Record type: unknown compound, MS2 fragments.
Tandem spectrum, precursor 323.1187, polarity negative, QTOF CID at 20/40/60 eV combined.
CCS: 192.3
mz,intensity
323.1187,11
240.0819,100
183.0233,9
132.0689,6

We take [M-H]-, so the intact neutral weighs 323.1187 + 1.0073 = 324.1260 Da.
A 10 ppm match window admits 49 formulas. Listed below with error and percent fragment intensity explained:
C12H14F2N8O +0.3 ppm, 100%
C22H16N2O -0.9 ppm, 100%
C14H20N4O3S +1.1 ppm, 100%
C15H13FN8 +3.9 ppm, 100%
Both C14H20N4O3S and C22H16N2O account for the product ions equally. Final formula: C14H20N4O3S (+1.1 ppm, RDBE 7).
The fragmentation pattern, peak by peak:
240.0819 C10H14N3O2S-, loss of C4H5NO
183.0233 C7H7N2O2S-, loss of C7H12N2O
In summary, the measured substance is NS(=O)(=O)c1ccc(N2CCN(C(=O)NC3CC3)CC2)cc1, of composition C14H20N4O3S.
